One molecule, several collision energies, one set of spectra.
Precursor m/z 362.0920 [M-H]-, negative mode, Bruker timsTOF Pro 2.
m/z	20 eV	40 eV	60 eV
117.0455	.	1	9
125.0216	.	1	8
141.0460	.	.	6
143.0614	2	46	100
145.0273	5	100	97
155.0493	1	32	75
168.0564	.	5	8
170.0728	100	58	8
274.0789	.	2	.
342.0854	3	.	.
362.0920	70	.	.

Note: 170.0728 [C10H8N3-] is the top peak at low CE, replaced by 143.0614 [C9H7N2-] once the energy is high.
For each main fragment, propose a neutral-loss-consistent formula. 170.0728 C10H8N3-, 145.0273 C7H4F3-, 143.0614 C9H7N2-
Q: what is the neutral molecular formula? C18H13F4N3O
Give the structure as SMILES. Cc1cc(NC(=O)c2ccccc2C(F)(F)F)n(-c2ccccc2F)n1
